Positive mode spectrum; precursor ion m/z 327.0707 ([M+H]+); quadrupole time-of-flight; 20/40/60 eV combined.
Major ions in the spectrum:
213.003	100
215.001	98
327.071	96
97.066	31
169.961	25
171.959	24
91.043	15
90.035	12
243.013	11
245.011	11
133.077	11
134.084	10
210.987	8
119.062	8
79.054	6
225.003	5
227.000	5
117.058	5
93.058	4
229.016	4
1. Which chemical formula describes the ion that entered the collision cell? C14H20BrN2O2+
2. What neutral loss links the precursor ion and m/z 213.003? C6H10O2
3. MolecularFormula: C14H19BrN2O2
4. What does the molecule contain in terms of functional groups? aniline nitrogen, pyridine, morpholine, aryl bromide
5. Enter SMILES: Cc1cc(Br)cnc1N1CCOC(C2CCCO2)C1
6. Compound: 4-(5-bromo-3-methylpyridin-2-yl)-2-(oxolan-2-yl)morpholine
